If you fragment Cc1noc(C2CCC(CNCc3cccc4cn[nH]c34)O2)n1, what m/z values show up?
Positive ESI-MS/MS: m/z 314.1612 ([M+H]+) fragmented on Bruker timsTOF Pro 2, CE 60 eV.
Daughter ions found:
s, >30%: [131.0611 [C8H7N2+]]
m, 5-30%: [77.0399 [C6H5+] 103.0550 104.0510]
w, <5%: [102.0474]
CCS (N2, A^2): 170.3
